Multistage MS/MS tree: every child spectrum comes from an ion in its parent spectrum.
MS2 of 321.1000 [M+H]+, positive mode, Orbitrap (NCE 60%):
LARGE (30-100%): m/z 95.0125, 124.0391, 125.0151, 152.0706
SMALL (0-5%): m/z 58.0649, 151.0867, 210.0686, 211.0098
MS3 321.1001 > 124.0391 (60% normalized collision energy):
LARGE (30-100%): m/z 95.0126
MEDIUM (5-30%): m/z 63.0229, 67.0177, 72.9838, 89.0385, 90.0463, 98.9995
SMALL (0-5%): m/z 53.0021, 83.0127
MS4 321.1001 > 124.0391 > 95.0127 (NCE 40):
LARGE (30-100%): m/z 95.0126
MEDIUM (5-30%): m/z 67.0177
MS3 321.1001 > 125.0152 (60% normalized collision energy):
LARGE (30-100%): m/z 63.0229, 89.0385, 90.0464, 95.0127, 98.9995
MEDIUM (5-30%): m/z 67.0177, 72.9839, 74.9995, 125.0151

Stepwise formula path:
C16H18ClN2O3+ -(C10H12ClNO)-> C6H6NO2+ -(CH3N)-> C5H3O2+
C16H18ClN2O3+ -(C9H12N2O3)-> C7H6Cl+
What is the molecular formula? C16H17ClN2O3. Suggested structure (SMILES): O=C(Cc1ccc(Cl)cc1)NCCCNC(=O)c1ccco1.
